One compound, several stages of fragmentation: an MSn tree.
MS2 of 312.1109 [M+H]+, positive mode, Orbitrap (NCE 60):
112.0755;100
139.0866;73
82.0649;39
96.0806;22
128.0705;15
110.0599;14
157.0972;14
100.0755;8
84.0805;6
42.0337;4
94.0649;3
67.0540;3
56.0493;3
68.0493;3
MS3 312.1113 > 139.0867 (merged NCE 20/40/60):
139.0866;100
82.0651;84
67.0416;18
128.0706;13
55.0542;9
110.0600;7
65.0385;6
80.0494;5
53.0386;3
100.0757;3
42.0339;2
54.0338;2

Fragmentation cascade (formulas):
C14H19ClN3O3+ -(C7H8ClNO2)-> C7H11N2O+
formula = C14H18ClN3O3
smiles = NC(=O)C1(O)CCCN(CC(=O)Nc2ccccc2Cl)C1
